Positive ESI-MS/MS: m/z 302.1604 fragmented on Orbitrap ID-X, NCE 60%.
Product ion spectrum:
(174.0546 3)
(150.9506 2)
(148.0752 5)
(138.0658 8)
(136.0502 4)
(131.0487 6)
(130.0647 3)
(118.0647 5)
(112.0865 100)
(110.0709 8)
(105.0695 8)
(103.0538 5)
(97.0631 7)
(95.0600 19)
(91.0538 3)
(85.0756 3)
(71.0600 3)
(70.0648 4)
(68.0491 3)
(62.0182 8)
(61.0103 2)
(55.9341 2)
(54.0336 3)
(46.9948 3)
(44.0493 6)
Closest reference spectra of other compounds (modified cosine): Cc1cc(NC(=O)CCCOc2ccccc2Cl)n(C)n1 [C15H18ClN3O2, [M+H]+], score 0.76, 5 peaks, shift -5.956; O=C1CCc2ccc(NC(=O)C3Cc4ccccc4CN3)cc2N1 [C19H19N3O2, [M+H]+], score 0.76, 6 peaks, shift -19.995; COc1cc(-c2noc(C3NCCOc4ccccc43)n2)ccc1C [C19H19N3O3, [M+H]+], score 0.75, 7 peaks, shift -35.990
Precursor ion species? [M+H]+
Monoisotopic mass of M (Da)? 301.1539
Formula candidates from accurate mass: C15H27NOS2 (-0.9 ppm), C15H19N5O2 (-2.5 ppm), C12H25F2NO3S (+2.7 ppm), C8H24FN7S2 (+4.2 ppm); 11 CHNOPSFCl formulas within 5 ppm
Molecular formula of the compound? C15H19N5O2
Substructures: amide; urea; benzene ring; pyrazole
Molecular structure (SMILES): c1(CCNC(=O)Nc2nn(C)cc2C)cccc(C(N)=O)c1
